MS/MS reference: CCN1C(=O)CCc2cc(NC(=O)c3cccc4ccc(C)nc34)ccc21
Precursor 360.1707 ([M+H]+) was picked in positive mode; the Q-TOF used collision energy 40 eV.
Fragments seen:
115.055 / 6% C9H7+, 142.066 / 14% C10H8N+, 170.062 / 100% C11H8NO+, 314.130 / 6% C20H16N3O+, 342.161 / 25% C22H20N3O+
Collision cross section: 196.1
